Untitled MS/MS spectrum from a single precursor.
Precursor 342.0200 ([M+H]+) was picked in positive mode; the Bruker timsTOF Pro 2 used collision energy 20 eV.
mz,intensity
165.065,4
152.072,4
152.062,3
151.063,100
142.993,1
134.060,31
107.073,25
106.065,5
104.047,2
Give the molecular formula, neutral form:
C14H12ClNO5S
Tentative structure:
Cc1cc(NS(=O)(=O)c2cccc(Cl)c2O)ccc1C(=O)O
